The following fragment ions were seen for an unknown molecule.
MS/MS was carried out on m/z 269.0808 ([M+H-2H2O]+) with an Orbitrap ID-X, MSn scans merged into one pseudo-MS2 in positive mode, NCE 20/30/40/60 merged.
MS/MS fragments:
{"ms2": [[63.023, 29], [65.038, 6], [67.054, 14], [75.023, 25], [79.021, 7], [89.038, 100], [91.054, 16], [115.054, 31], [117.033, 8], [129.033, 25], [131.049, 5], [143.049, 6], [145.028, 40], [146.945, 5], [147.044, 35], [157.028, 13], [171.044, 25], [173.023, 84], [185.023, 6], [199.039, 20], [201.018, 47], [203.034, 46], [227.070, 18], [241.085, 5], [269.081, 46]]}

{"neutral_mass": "304.0947", "precursor_ion": "C16H13O4+", "formula": "C16H16O6", "np_class": "Shikimates and Phenylpropanoids / Coumarins", "groups": "alcohol; benzene ring; furan", "name": "Heraclenol", "smiles": "CC(C)(O)C(O)COc1c2occc2cc2ccc(=O)oc12"}
